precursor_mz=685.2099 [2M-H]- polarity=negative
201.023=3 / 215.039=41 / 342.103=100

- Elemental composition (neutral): C15H21NO6S
- Tentative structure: COCc1ccc(OC)c(S(=O)(=O)N2CCCCC2C(=O)O)c1
- Instrument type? Bruker timsTOF Pro 2
- Collision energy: 40 eV
- CCS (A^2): 242.4
